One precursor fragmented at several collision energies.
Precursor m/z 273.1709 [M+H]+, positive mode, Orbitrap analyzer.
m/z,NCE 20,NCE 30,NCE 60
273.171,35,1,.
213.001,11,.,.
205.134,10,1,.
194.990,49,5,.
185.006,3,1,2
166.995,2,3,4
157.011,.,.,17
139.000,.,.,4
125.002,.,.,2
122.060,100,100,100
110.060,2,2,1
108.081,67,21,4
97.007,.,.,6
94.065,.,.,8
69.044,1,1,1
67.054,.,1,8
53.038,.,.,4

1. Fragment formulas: 205.134 C12H17N2O+, 122.060 C7H8NO+, 108.081 C7H10N+
2. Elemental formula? C15H20N4O
3. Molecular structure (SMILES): Cc1ccc(C(=O)N2CCC(n3ccnc3)CC2)n1C
